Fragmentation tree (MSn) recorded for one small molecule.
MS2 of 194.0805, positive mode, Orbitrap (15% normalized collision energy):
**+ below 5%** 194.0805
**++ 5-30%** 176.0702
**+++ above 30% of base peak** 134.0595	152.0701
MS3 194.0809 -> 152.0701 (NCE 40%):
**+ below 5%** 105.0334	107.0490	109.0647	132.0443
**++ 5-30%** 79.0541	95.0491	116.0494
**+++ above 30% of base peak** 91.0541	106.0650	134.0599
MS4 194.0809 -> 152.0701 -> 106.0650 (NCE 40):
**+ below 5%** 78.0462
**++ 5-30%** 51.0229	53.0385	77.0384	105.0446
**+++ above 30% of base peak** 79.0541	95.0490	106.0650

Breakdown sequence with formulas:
C10H12NO3+ -(C2H2O)-> C8H10NO2+ -(CH2O2)-> C7H8N+
Adduct	[M+H]+
Formula	C10H11NO3
Smiles	CC(=O)N(C)c1ccccc1C(=O)O
